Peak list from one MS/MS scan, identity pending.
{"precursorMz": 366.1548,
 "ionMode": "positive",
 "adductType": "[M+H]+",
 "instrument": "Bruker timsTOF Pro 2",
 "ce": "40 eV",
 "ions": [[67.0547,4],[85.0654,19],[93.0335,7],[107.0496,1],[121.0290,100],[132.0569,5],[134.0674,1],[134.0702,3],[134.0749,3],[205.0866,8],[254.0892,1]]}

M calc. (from [M+H]+): 366.1548 - 1.0073 = 365.1475 Da
Candidates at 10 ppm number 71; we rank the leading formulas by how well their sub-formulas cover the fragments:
C11H20FN7O6 +4.4 ppm, 100%
C13H20N9O2P -0.6 ppm, 99%
C19H19N5O3 -3.5 ppm, 98%
Tie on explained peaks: C19H19N5O3 vs C11H20FN7O6. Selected C19H19N5O3 at -3.5 ppm, RDBE 13.
Annotated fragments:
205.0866 C12H13O3+, loss of C7H7N5
121.0290 C7H5O2+, loss of C12H15N5O
93.0335 C6H5O+, loss of C13H15N5O2
85.0654 C5H9O+, loss of C14H11N5O2
67.0547 C5H7+, loss of C14H13N5O3
Output: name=4-[(oxolan-2-yl)methoxy]-N-[4-(1H-1,2,3,4-tetrazol-1-yl)phenyl]benzamide; formula=C19H19N5O3; smiles=O=C(Nc1ccc(-n2cnnn2)cc1)c1ccc(OCC2CCCO2)cc1
